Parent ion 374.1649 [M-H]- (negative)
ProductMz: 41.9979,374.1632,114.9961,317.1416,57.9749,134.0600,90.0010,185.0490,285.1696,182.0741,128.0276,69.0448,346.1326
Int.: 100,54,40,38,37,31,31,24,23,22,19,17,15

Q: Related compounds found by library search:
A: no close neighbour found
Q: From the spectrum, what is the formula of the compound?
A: C18H25N5O2S
Q: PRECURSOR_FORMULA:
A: C18H24N5O2S-
Q: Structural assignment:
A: CCn1c(SCC(N)=O)nnc1C(NC(=O)c1cccc(C)c1)C(C)C
Q: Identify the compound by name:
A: N-(1-{5-[(2-amino-2-oxoethyl)sulfanyl]-4-ethyl-4H-1,2,4-triazol-3-yl}-2-methylpropyl)-3-methylbenzamide
Q: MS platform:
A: Orbitrap ID-X
Q: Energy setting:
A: NCE 20/30/60 merged
